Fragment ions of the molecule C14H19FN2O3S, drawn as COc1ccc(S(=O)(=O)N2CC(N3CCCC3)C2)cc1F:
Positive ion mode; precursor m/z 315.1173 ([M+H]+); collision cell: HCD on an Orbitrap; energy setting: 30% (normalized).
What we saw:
Strong [>30%]: 84.0806 98.0963 110.0963 189.0016 315.1175
Medium [5-30%]: 125.1072
Weak [<5%]: 97.0885 141.0347 153.0457 244.0440
